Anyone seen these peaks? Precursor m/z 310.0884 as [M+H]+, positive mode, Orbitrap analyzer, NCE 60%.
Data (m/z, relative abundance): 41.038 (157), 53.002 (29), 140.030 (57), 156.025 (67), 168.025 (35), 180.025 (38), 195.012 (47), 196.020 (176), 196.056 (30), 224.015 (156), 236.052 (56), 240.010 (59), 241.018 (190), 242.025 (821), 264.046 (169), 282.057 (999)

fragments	282.057 C13H10F2NO4+; 264.046 C13H8F2NO3+; 242.025 C13H5FNO3+; 241.018 C10H5F2NO4+; 240.010 C10H4F2NO4+; 224.015 C10H4F2NO3+; 196.020 C9H4F2NO2+; 41.038 C3H5+
formula	C15H13F2NO4
rdbe	9
groups	ester, benzene ring, pyridine, aryl fluoride
smiles	CCOC(=O)c1cn2c3c(c(F)c(F)cc3c1=O)OCC2C
